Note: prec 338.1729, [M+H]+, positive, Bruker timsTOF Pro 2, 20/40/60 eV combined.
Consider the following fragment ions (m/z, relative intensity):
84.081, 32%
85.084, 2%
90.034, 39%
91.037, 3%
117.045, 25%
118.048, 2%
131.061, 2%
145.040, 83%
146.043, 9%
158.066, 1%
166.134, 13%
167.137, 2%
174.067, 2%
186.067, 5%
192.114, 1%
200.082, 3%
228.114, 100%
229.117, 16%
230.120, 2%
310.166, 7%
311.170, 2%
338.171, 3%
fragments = 228.114 C13H14N3O+, 166.134 C9H16N3+, 145.040 C8H5N2O+, 117.045 C7H5N2+, 90.034 C6H4N+, 84.081 C5H10N+
formula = C17H19N7O
rdbe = 12
groups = amide, benzene ring, pyrrolidine, pyrazole
smiles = Cc1cnn(CC2CCCN2C(=O)c2ccccc2-n2cnnn2)c1
